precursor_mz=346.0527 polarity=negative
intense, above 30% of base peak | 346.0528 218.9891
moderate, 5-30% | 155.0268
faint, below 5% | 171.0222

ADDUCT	[M-H]-
NEUTRAL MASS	347.0594
FORMULA	C14H18ClNO5S
SMILES	COCc1cc(Cl)cc(S(=O)(=O)N2CCCCC2C(=O)O)c1
INSTRUMENT	Bruker timsTOF Pro 2
COLLISION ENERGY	20/40/60 eV combined
CCS	174.0
